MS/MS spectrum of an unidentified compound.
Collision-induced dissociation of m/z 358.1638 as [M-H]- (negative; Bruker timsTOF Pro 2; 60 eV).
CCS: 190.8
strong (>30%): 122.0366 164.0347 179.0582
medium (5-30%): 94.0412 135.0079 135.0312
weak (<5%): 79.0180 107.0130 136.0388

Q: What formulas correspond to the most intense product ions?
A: 179.0582 C7H7N4O2-, 135.0312 C5H3N4O-
Q: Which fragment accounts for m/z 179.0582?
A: C7H7N4O2-
Q: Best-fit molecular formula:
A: C16H21N7O3
Q: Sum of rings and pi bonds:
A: 10
Q: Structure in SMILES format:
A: Cc1nn(C)c(NC(=O)CCn2cnc3c2c(=O)n(C)c(=O)n3C)c1C
